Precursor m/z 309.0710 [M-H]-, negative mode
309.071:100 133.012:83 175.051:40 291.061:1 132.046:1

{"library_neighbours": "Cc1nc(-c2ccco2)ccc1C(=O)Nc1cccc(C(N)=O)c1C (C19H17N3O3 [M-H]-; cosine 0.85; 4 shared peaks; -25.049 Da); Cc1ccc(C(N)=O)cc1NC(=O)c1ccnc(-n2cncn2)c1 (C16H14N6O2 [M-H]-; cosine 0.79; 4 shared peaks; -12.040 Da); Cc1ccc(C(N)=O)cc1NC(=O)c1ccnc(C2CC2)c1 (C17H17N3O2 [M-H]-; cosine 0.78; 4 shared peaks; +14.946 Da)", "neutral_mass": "310.0776", "formula": "C17H14N2O2S", "groups": "amide, benzene ring, thiophene", "smiles": "Cc1ccc(C(N)=O)cc1NC(=O)c1csc2ccccc12", "instrument": "Bruker timsTOF Pro 2", "collision_energy": "stepped 20/40/60 eV", "ccs": "174.5"}
